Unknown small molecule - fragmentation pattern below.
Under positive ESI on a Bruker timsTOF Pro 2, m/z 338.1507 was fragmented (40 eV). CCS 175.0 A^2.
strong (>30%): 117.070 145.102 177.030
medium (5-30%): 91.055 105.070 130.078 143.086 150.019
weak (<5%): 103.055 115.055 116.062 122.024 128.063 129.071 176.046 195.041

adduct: [M+H]+
formula: C19H19N3O3
smiles: Cc1oc2nc[nH]c(=O)c2c1C(=O)NCC1CCCc2ccccc21
name: 6-methyl-4-oxo-N-[(1,2,3,4-tetrahydronaphthalen-1-yl)methyl]-3H,4H-furo[2,3-d]pyrimidine-5-carboxamide
